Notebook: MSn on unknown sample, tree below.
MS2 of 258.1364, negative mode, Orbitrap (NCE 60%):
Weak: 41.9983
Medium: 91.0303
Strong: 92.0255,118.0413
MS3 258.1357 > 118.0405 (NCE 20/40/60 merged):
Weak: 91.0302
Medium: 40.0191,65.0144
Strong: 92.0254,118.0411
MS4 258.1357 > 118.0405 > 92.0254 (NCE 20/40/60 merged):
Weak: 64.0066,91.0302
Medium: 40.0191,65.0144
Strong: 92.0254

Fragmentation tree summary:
C13H16N5O- -(C7H12N2O)-> C6H4N3- -(C2H2)-> C4H2N3-
- So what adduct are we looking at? [M-H]-
- Formula: C13H17N5O
- Identify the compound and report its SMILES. CC1NCCCC1NC(=O)c1cnc2nccn2c1
